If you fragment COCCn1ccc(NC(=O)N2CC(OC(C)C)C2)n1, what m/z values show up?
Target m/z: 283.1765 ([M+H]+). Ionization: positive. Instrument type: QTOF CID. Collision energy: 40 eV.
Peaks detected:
m/z	intensity	Annotation
136.051	1.00	C6H6N3O+
168.077	0.45	C7H10N3O2+
110.035	0.08	C4H4N3O+
108.056	0.06	C5H6N3+
81.045	0.05	C4H5N2+
118.040	0.03	C6H4N3+
116.107	0.02	C6H14NO+
Collision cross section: 170.5
